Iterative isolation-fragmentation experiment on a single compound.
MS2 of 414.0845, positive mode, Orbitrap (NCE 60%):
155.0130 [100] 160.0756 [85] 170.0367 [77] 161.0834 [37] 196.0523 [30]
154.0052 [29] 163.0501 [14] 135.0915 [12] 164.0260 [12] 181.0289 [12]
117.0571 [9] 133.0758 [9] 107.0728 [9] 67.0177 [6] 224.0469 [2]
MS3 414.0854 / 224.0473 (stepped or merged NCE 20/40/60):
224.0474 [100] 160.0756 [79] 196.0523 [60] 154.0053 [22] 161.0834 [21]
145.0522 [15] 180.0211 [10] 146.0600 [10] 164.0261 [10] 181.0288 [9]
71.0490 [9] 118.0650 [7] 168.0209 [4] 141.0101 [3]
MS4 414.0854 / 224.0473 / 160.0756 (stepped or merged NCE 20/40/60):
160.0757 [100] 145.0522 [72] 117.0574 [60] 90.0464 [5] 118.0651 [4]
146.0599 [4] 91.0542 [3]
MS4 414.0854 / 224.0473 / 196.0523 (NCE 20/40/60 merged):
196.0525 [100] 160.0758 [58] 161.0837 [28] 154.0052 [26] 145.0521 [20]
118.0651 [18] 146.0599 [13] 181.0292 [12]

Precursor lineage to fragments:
C20H17ClN3O5+, minus C9H6N2O3 gives C11H11ClNO2+, minus CHClO gives C10H10NO+
C20H17ClN3O5+, minus C9H6N2O3 gives C11H11ClNO2+, minus CO gives C10H11ClNO+
{"adduct": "[M+H]+", "formula": "C20H16ClN3O5", "smiles": "COc1ccc(Cl)cc1N1CC(c2nc(-c3ccc4c(c3)OCO4)no2)CC1=O"}
